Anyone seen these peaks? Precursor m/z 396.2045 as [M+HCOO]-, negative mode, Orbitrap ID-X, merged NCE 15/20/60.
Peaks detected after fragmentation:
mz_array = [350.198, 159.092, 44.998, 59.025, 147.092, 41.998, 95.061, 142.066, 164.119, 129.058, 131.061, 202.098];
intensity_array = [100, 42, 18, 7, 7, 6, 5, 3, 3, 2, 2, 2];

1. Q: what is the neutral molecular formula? C20H25N5O
2. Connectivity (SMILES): Cc1n[nH]c(C)c1C1CCCN1C(=O)NCCc1c[nH]c2ccccc12
